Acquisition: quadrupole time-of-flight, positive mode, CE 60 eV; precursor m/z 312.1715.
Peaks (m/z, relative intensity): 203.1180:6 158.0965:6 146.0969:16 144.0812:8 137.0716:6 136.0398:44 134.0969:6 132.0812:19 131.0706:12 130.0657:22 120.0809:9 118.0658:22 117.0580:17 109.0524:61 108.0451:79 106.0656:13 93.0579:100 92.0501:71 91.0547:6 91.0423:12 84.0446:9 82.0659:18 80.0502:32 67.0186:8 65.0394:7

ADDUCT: [M+H]+
NEUTRAL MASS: 311.1634
PRECURSOR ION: C18H22N3O2+
FRAGMENTS: 108.0451 C6H6NO+, 93.0579 C6H7N+, 92.0501 C6H6N+
FORMULA: C18H21N3O2
RDBE: 10
GROUPS: amide, phenol, pyridine, piperidine
SMILES: Cc1cc(C(=O)N2CCC(Cc3cccnc3)CC2)cc(O)n1
